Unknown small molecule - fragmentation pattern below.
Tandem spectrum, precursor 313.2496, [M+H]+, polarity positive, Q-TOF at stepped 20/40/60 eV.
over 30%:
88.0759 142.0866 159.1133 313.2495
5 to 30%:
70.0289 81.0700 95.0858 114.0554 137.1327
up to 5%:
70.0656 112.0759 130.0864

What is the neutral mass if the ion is [M+H]+? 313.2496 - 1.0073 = 312.2423 Da.
Filtering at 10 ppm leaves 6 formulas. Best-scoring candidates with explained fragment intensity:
C17H32N2O3 +3.3 ppm, 100%
C15H29FN6 -4.6 ppm, 10%
C10H29FN8O2 +8.2 ppm, 15%
C12H30F2N6O -8.3 ppm, 15%
C22H32O -9.6 ppm, 9%
C17H32N2O3 accounts for the largest share of fragment intensity and is selected (+3.3 ppm, RDBE 3).
Fragment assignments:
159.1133 C7H15N2O2+, loss of C10H18O
142.0866 C7H12NO2+, loss of C10H21NO
137.1327 C10H17+, loss of C7H16N2O3
114.0554 C5H8NO2+, loss of C12H25NO
95.0858 C7H11+, loss of C10H22N2O3
88.0759 C4H10NO+, loss of C13H23NO2
81.0700 C6H9+, loss of C11H24N2O3
Cleavage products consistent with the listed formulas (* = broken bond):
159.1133 *NCCC(=O)N1CCOCC1
142.0866 *CCC(=O)N1CCOCC1
137.1327 *CC1(*)CC(C)CC(C)(C)C1
114.0554 *C(=O)N1CCOCC1
Thus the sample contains 3-{[1-(hydroxymethyl)-3,3,5-trimethylcyclohexyl]amino}-1-(morpholin-4-yl)propan-1-one (C17H32N2O3), drawn as CC1CC(C)(C)CC(CO)(NCCC(=O)N2CCOCC2)C1.
